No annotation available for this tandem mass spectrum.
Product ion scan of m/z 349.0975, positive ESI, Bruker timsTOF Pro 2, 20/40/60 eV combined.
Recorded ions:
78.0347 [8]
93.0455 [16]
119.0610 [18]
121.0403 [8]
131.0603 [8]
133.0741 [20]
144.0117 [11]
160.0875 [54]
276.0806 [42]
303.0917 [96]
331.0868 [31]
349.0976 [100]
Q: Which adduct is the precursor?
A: [M+H]+
Q: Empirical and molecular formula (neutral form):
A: C15H16N4O4S
Q: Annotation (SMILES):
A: c1cc(C(=O)O)nc(N2CCN(S(=O)(=O)c3cccnc3)CC2)c1
Q: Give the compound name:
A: 6-[4-(pyridine-3-sulfonyl)piperazin-1-yl]pyridine-2-carboxylic acid
